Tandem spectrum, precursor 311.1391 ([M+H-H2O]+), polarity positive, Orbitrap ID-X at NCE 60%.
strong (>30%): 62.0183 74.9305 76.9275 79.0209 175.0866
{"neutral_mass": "328.1423", "candidate_formulas": "C9H22FN6O4P (-0.1 ppm), C18H20N2O4 (+0.2 ppm), C11H26ClN4O3P (-2.2 ppm), C13H21ClN6O2 (+2.9 ppm), C19H21FN2S (+4.4 ppm); 26 CHNOPSFCl formulas within 5 ppm", "formula": "C18H20N2O4", "fragments": "175.0866 C10H11N2O+", "groups": "carboxylic acid, amide, lactam, benzene ring", "smiles": "O=C(O)C1CC=CCC1C(=O)Nc1ccc(N2CCCC2=O)cc1"}
